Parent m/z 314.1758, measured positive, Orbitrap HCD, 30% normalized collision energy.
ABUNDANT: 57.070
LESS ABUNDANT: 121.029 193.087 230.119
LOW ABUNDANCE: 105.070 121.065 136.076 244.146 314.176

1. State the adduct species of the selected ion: [M+H]+
2. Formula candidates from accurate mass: C14H26F3NOS (-0.6 ppm), C13H29Cl2N3O (-0.8 ppm), C11H25ClFN5O2 (+1.4 ppm), C19H23NO3 (+2.3 ppm), C17H25F2NS (+3.0 ppm); 13 CHNOPSFCl formulas within 5 ppm
3. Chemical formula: C19H23NO3
4. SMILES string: CC(C)(C)C(=O)Nc1ccccc1OCCOc1ccccc1
